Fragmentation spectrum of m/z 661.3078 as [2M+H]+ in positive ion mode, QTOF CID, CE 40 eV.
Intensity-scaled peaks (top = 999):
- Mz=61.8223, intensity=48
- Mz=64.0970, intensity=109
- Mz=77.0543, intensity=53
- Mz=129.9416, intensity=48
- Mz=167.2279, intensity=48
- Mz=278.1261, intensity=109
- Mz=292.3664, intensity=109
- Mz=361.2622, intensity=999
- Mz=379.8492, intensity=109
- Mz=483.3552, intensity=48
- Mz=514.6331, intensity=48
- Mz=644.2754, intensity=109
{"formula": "C17H19FN4O2", "rdbe": "10"}
